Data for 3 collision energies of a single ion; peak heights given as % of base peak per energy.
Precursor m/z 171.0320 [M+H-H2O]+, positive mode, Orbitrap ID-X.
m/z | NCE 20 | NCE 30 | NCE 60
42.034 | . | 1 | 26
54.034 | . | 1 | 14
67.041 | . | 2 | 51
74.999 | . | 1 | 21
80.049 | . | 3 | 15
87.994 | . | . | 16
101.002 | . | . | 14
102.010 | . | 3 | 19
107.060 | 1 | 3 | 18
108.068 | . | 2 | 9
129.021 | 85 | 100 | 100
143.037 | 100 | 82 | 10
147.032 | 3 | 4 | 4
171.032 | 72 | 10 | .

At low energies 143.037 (C6H8ClN2+) dominates the spectrum; 129.021 (C5H6ClN2+) does so at high energies.
What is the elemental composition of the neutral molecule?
C7H9ClN2O2
Connectivity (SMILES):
Cn1cc(Cl)c(CCC(=O)O)n1
Substance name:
3-(4-chloro-1-methyl-1H-pyrazol-3-yl)propanoic acid
